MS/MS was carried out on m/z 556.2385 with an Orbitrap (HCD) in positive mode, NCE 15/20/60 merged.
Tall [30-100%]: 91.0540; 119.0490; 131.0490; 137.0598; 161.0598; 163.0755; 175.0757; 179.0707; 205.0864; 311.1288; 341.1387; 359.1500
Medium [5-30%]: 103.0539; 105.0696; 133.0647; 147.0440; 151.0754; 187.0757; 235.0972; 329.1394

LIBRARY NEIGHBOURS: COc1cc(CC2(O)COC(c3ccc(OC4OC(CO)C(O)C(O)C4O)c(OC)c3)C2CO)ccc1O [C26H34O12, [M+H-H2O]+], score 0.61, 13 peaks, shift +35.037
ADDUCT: [M+NH4]+
NEUTRAL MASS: 538.2050
FORMULA: C26H34O12
PRECURSOR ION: C26H38NO12+
CLASS: Carbohydrates and carbohydrate conjugates
SMILES: COc1ccc(C(OC2OC(CO)C(O)C(O)C2O)C(CO)Oc2ccc(C=CCO)cc2OC)cc1O
